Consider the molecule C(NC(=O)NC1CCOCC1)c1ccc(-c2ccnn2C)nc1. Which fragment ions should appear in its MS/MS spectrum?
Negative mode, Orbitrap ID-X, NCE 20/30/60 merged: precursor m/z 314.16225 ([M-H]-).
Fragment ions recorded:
HIGH (30-100%): m/z 158.07197 187.09796 314.16116
MID (5-30%): m/z 213.07672
